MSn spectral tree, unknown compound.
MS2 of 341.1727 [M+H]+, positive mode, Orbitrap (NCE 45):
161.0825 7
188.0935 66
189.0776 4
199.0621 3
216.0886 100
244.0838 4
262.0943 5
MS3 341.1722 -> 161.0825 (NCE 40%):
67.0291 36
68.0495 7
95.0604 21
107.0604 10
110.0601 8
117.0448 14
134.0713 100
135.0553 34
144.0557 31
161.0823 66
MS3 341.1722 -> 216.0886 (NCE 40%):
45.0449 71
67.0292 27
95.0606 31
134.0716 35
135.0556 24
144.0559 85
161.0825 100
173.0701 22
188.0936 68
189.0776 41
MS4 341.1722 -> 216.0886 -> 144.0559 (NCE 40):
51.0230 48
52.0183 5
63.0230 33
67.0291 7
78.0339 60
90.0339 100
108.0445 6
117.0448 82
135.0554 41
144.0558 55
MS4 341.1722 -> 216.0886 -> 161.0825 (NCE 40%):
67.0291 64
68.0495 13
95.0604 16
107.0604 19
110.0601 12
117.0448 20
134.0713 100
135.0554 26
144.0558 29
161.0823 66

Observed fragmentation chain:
C17H21N6O2+ -(C7H11NO)-> C10H10N5O+ -(C2H4N2O)-> C8H6N3+
C17H21N6O2+ -(C7H11NO)-> C10H10N5O+ -(C2HNO)-> C8H9N4+
1. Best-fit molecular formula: C17H20N6O2
2. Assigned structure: O=c1c(Nc2cc(N)ncn2)cc(C)c2n1C1(CCCCC1)NC2=O
3. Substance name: Tomivosertib
